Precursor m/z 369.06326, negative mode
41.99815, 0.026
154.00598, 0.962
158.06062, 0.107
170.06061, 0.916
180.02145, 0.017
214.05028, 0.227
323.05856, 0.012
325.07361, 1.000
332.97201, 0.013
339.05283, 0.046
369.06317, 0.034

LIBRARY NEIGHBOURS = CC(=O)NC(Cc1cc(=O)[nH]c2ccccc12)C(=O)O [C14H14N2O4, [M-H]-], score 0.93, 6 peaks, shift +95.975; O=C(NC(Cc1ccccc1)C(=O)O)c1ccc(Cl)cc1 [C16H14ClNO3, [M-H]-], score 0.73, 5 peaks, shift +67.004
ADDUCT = [M-H]-
CANDIDATE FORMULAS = C13H24ClN2O2PS2 (0.0 ppm), C19H15ClN2O4 (-4.0 ppm), C15H25Cl2O2PS (+4.2 ppm); 87 CHNOPSFCl formulas within 5 ppm
FORMULA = C19H15ClN2O4
PRECURSOR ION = C19H14ClN2O4-
FRAGMENTS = 325.07361 C18H14ClN2O2-; 214.05028 C12H8NO3-; 170.06061 C11H8NO-; 158.06062 C10H8NO-; 154.00598 C7H5ClNO-
CLASS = Benzene and substituted derivatives / Benzoic acids and derivatives
GROUPS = carboxylic acid, amide, benzene ring, pyridine, aryl chloride
SMILES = O=C(NC(Cc1cc(=O)[nH]c2ccccc12)C(=O)O)c1ccc(Cl)cc1
NAME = rebamipide
INSTRUMENT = Orbitrap ID-X
COLLISION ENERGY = NCE 20%
